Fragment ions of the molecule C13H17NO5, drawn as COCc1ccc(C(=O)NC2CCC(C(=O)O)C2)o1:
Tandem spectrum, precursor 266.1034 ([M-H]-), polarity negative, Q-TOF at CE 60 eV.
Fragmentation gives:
79.0203  0.07 (C5H3O-); 80.0506  0.04 (C5H6N-); 82.0301  0.07 (C4H4NO-); 92.0514  0.03 (C6H6N-); 96.0210  0.03 (C5H4O2-); 110.0604  0.12 (C6H8NO-); 111.0454  1.00 (C6H7O2-); 113.0246  0.02 (C5H5O3-); 122.0254  0.06 (C6H4NO2-); 128.0701  0.04 (C6H10NO2-)
Collision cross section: 165.6
